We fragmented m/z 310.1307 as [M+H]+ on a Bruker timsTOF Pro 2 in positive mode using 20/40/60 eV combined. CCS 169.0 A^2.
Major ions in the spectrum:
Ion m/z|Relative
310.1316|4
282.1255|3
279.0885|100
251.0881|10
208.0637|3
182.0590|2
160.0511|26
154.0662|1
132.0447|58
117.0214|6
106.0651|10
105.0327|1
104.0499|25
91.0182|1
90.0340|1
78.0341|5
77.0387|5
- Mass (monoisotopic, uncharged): 309.1226
- Formula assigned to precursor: C16H16N5O2+
- Annotate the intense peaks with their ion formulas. 279.0885 C15H11N4O2+; 160.0511 C8H6N3O+; 132.0447 C8H6NO+; 106.0651 C7H8N+; 104.0499 C7H6N+
- Formula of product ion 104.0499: C7H6N+
- Determine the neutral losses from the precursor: CH5N (methylamine) to 279.0885
- Key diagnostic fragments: 77.0387 = phenyl
- What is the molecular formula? C16H15N5O2
- Proposed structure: CNC(=O)c1cccc(NC(=O)c2ccc3c(c2)nnn3C)c1
